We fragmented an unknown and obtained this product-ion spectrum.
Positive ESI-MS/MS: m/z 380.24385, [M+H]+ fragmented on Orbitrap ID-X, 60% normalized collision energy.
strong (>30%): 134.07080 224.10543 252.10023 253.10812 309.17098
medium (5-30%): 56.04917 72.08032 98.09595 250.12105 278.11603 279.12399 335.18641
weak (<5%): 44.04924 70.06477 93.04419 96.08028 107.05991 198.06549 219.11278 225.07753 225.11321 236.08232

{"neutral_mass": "379.2372", "precursor_ion": "C22H30N5O+", "fragments": "309.17098 C18H21N4O+; 278.11603 C16H14N4O+; 253.10812 C14H13N4O+; 252.10023 C14H12N4O+; 98.09595 C6H12N+", "formula": "C22H29N5O", "rdbe": "11", "name": "1-[2-(4-BUTOXYPHENYL)PYRAZOLO[1,5-A]PYRAZIN-4-YL]-4-ETHYLPIPERAZINE", "smiles": "CCCCOc1ccc(-c2cc3c(N4CCN(CC)CC4)nccn3n2)cc1"}
